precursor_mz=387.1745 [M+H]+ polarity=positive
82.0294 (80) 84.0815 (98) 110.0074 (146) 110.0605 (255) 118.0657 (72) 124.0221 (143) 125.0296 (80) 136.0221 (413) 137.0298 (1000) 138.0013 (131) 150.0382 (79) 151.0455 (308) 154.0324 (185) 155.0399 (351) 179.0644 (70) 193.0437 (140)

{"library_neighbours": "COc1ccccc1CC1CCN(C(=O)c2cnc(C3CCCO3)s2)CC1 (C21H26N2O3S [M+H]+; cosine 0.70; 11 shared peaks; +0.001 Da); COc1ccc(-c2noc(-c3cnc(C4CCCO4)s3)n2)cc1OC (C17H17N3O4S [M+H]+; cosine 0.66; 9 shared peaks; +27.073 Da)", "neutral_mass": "386.1664", "formula": "C21H26N2O3S", "fragments": "155.0399 C7H9NOS+; 154.0324 C7H8NOS+; 151.0455 C8H9NS+; 137.0298 C7H7NS+; 136.0221 C7H6NS+; 124.0221 C6H6NS+; 110.0605 C6H8NO+; 110.0074 C5H4NS+", "smiles": "Cc1ccc(C)c(OC2CCN(C(=O)c3cnc(C4CCCO4)s3)CC2)c1", "name": "4-(2,5-dimethylphenoxy)-1-[2-(oxolan-2-yl)-1,3-thiazole-5-carbonyl]piperidine", "instrument": "Bruker timsTOF Pro 2", "collision_energy": "60 eV", "ccs": "205.1"}
